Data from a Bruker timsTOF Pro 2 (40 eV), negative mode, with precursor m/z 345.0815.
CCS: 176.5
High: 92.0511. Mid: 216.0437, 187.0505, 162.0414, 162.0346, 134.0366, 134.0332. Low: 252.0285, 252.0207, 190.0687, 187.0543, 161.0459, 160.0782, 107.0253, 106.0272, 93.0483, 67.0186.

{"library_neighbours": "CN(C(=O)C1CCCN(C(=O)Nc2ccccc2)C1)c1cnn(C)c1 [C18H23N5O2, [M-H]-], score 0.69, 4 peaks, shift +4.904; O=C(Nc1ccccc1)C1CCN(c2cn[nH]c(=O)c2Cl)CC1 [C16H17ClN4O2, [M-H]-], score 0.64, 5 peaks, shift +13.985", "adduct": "[M-H]-", "formula": "C18H16ClFN2O2", "fragments": "187.0505 C10H7N2O2-; 106.0272 C6H4NO-; 92.0511 C6H6N-", "smiles": "N1(C(=O)c2ccc(F)cc2Cl)CCCC1C(=O)Nc1ccccc1"}
